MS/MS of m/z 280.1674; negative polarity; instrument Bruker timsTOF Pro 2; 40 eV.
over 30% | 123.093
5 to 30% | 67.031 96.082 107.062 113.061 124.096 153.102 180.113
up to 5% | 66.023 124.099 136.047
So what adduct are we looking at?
[M-H]-
Give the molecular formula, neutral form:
C14H23N3O3
Top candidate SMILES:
CCCC(C)(NC(=O)c1cnn(C(C)(C)C)c1)C(=O)O
